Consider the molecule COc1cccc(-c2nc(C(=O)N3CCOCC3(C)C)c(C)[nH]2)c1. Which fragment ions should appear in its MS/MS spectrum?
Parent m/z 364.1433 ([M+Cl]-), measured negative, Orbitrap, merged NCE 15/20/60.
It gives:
172.064 (20) 186.080 (4) 187.088 (18) 231.078 (2) 241.086 (3) 256.110 (3) 313.144 (4) 328.166 (100)
